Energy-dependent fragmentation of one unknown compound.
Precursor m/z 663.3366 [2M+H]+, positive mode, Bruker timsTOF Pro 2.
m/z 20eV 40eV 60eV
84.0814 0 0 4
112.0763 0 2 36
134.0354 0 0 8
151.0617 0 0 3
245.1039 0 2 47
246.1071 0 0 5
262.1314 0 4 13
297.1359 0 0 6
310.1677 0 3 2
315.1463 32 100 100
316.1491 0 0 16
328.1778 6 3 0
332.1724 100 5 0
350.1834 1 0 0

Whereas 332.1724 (C16H22N5O3+) is the most intense fragment under gentle conditions, 315.1463 (C16H19N4O3+) prevails under harsh ones.
1. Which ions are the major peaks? 332.1724 C16H22N5O3+, 315.1463 C16H19N4O3+, 262.1314 C12H16N5O2+, 245.1039 C12H13N4O2+, 112.0763 C6H10NO+
2. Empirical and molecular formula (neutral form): C16H21N5O3
3. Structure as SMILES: CC(C)C(=O)N1CCC(c2nc(-c3cc(C(N)=O)c[nH]3)no2)CC1
4. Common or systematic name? 5-{5-[1-(2-methylpropanoyl)piperidin-4-yl]-1,2,4-oxadiazol-3-yl}-1H-pyrrole-3-carboxamide
